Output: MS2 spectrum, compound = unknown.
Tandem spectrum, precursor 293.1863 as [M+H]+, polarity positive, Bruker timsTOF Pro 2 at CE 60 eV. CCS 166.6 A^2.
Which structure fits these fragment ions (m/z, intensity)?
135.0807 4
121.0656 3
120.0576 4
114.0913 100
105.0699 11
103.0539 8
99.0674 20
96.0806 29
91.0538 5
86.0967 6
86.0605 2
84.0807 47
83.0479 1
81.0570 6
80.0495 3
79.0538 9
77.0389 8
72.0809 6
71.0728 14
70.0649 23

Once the [M+H]+ adduct is accounted for, M = 293.1863 - 1.0073 = 292.1790 Da.
Accurate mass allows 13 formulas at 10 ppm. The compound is C16H24N2O3 (+1.1 ppm, 6 rings plus double bonds).
Can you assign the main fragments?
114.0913 C6H12NO+, loss of C10H13NO2
99.0674 C5H9NO+, loss of C11H16NO2
96.0806 C6H10N+, loss of C10H15NO3
84.0807 C5H10N+, loss of C11H15NO3
70.0649 C4H8N+, loss of C12H17NO3
Parts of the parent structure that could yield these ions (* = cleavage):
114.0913 *CN1CCOC(C)C1
99.0674 *N1CCOC(C)C1
Candidate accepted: COc1ccc(CCNC(=O)CN2CCOC(C)C2)cc1, C16H24N2O3.
